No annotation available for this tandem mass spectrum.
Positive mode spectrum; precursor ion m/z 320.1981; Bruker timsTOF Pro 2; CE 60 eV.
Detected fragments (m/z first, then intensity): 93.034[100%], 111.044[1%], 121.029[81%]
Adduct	[M+H]+
Formula	C17H25N3O3
Smiles	CC(C)(C)CNC(=O)N1CCN(C(=O)c2cccc(O)c2)CC1
